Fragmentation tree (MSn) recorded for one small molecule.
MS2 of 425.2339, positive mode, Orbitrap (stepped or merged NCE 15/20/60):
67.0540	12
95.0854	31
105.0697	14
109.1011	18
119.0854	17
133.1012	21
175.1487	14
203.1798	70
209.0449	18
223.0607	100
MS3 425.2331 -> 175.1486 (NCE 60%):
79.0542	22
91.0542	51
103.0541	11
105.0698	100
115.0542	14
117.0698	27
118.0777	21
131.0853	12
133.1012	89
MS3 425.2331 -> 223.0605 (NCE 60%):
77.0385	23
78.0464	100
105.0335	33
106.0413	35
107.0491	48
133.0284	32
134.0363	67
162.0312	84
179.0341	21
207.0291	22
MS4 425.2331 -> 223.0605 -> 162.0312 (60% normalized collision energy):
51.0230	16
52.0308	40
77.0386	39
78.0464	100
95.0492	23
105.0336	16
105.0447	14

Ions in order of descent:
C26H33O5+ -(C13H14O5)-> C13H19+
C26H33O5+ -(C15H22)-> C11H11O5+ -(C2H5O2)-> C9H6O3+
Q: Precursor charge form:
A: [M+H-H2O]+
Q: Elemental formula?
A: C26H34O6
Q: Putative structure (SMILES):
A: COc1cc2ccc(=O)oc2c(OC)c1OCC1C(C)=CCC2C(C)(C)C(O)CCC12C
Q: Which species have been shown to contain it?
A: Achillea pseudopectinata, Achillea ochroleuca
